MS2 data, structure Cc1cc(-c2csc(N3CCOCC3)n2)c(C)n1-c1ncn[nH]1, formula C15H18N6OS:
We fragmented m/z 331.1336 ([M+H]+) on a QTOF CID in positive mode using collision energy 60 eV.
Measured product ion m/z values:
86.0061;45 C3H4NS+|91.0549;57|109.0514;52|135.0272;41|150.0376;42|171.0667;43|185.0827;100|186.0884;63
Ion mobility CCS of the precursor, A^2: 182.1
